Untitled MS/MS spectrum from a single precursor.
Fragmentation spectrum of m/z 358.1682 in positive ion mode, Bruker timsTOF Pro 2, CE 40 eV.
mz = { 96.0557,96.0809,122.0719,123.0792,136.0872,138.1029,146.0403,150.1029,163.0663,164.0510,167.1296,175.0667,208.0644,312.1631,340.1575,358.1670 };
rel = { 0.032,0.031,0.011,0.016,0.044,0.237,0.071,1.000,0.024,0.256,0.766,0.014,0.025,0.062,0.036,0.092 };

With [M+H]+ as the ion type, we get M = 358.1682 - 1.0073 = 357.1609.
Mass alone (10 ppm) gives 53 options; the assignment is C18H20FN5O2, error +2.3 ppm, RDBE 11.
Identify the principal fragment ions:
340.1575 C18H19FN5O+, loss of water (H2O)
312.1631 C17H19FN5+, loss of CH2O2
167.1296 C8H15N4+, loss of C10H6FNO2
164.0510 C9H7FNO+, loss of C9H14N4O
150.1029 C8H12N3+, loss of C10H9FN2O2
146.0403 C9H5FN+, loss of C9H16N4O2
138.1029 C7H12N3+, loss of C11H9FN2O2
136.0872 C7H10N3+, loss of C11H11FN2O2
96.0557 C4H6N3+, loss of C14H15FN2O2
Which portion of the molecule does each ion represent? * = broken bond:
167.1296 *NCc1nnc2n1CCCCC2
164.0510 *C1CC(=O)Nc2cc(F)ccc21
150.1029 *Cc1nnc2n1CCCCC2
138.1029 *c1nnc2n1CCCCC2
What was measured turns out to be O=C1CC(C(=O)NCc2nnc3n2CCCCC3)c2ccc(F)cc2N1, i.e. C18H20FN5O2.
